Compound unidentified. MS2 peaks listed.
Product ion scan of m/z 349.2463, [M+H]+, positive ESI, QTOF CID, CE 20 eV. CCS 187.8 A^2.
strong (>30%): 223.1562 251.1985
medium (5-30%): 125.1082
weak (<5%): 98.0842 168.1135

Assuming [M+H]+, what neutral mass results? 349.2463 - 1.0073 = 348.2390 Da.
formula_candidates=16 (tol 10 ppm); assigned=C16H28N8O; error=+1.2 ppm; rdbe=7
Sub-formulas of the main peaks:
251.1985 C12H23N6+, loss of C4H6N2O
223.1562 C11H19N4O+, loss of C5H10N4
125.1082 C7H13N2+, loss of C9H16N6O
Fragment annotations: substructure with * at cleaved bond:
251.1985 *C(C)N1CCN(Cc2nnnn2CCCC)CC1
223.1562 *CN1CCN(C(C)c2nc(CC)no2)CC1
125.1082 *CN1CCN(C(*)C)CC1
Assigned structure CCCCn1nnnc1CN1CCN(C(C)c2nc(CC)no2)CC1; molecular formula C16H28N8O.
